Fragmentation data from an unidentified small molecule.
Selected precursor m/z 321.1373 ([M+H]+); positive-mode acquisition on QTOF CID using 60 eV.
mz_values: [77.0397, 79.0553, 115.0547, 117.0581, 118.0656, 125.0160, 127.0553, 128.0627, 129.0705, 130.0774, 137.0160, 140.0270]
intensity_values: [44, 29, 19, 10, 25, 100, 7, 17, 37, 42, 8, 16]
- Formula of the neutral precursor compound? C17H21ClN2O2
- Which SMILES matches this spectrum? O=C(NCC1(c2ccccc2Cl)CC1)NC1C=CC(CO)C1
- Compound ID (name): 3-{[1-(2-chlorophenyl)cyclopropyl]methyl}-1-[(1S,4R)-4-(hydroxymethyl)cyclopent-2-en-1-yl]urea
